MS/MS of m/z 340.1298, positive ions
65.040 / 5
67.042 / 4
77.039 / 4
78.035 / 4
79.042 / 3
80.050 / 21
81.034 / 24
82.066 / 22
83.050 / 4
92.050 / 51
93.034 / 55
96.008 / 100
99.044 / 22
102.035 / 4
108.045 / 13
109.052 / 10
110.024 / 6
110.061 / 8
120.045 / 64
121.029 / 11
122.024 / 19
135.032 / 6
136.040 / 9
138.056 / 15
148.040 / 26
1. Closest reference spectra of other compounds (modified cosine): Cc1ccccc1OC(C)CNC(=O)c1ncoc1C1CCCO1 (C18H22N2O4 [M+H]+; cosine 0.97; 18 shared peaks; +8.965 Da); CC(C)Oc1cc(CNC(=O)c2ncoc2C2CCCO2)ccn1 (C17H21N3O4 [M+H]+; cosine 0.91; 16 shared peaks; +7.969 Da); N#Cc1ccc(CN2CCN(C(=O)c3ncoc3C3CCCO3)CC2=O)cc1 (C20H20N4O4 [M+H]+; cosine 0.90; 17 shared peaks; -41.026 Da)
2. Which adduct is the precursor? [M+H]+
3. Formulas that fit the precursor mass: C18H17N3O4 (+1.8 ppm), C10H18F5N3O4 (+2.3 ppm), C13H26ClN3OS2 (+5.7 ppm), C9H16F3N9S (+7.0 ppm); 60 CHNOPSFCl formulas within 10 ppm
4. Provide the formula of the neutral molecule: C18H17N3O4
5. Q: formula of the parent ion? C18H18N3O4+
6. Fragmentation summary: 148.040 C8H6NO2+; 120.045 C7H6NO+; 96.008 C4H2NO2+; 93.034 C6H5O+; 92.050 C6H6N+
7. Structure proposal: N#Cc1ccc(OC2CN(C(=O)c3ncoc3C3CCCO3)C2)cc1
8. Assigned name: 4-({1-[5-(oxolan-2-yl)-1,3-oxazole-4-carbonyl]azetidin-3-yl}oxy)benzonitrile
9. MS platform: Bruker timsTOF Pro 2
10. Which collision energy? 60 eV
11. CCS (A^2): 184.3
